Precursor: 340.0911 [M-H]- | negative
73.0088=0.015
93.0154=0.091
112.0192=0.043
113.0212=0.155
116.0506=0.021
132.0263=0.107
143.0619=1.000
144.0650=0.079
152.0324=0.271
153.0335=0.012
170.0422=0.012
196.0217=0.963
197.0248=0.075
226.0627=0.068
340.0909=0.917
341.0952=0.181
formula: C18H13F2N3O2
smiles: O=C(CNC(=O)c1cc(F)cc(F)c1)Nc1ccc2ncccc2c1
instrument: Bruker timsTOF Pro 2
collision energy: 20/40/60 eV combined
ccs: 180.5
